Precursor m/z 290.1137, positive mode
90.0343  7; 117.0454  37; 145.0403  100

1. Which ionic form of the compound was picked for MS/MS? [M+H]+
2. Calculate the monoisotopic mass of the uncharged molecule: 289.1063
3. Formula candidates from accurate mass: C14H15N3O4 (+0.6 ppm), C14H21ClFNS (-1.0 ppm), C10H19F3NO3P (+3.3 ppm), C7H12F5N7 (-3.5 ppm); 32 CHNOPSFCl formulas within 10 ppm
4. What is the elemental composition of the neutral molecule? C14H15N3O4
5. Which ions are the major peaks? 145.0403 C8H5N2O+; 117.0454 C7H5N2+
6. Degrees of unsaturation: 9
7. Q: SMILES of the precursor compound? COC1(C(=O)O)CCN(C(=O)c2ccc3[nH]ncc3c2)C1
8. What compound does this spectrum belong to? 1-(1H-indazole-5-carbonyl)-3-methoxypyrrolidine-3-carboxylic acid
9. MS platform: Bruker timsTOF Pro 2
10. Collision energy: 40 eV
11. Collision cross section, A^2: 167.3
